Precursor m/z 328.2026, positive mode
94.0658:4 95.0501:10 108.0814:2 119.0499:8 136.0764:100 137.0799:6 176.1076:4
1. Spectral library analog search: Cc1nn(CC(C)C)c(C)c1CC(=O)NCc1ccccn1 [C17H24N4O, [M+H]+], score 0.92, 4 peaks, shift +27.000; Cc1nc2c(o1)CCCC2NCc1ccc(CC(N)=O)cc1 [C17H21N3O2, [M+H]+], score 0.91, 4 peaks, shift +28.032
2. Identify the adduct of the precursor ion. [M+H]+
3. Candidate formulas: C19H25N3O2 (+2.0 ppm), C9H23F2N9O2 (+3.2 ppm), C11H30ClN7S (-5.7 ppm), C17H24F3N3 (+9.4 ppm); 27 CHNOPSFCl formulas within 10 ppm
4. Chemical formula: C19H25N3O2
5. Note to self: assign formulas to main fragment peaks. 136.0764 C8H10NO+; 119.0499 C8H7O+; 95.0501 C6H7O+
6. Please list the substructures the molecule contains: amide, secondary amine, benzene ring
7. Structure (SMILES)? CCCNC(=O)c1cccc(CNC2CCCc3oc(C)nc32)c1
8. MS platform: Bruker timsTOF Pro 2
9. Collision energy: 40 eV
10. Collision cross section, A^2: 179.4
